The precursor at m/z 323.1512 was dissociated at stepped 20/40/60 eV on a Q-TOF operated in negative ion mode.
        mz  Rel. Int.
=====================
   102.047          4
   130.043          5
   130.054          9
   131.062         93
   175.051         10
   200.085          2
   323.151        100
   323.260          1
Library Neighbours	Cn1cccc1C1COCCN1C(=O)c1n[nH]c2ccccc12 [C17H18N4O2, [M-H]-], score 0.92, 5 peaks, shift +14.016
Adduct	[M-H]-
Neutral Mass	324.1586
Formula	C18H20N4O2
Rdbe	11
Smiles	Cc1ccc2[nH]nc(C(=O)N3CCOCC3c3cccn3C)c2c1
Name	5-methyl-3-[3-(1-methyl-1H-pyrrol-2-yl)morpholine-4-carbonyl]-1H-indazole
